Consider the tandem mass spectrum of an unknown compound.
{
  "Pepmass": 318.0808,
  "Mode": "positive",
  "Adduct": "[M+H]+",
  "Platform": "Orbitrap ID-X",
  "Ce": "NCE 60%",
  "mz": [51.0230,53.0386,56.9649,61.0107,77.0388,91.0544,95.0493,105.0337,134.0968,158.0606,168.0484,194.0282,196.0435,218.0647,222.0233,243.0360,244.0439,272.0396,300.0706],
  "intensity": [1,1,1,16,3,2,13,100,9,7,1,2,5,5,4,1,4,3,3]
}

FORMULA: C16H15NO4S
SMILES: O=C(O)CC1CC(C(=O)c2ccccc2)=C2SCCN2C1=O
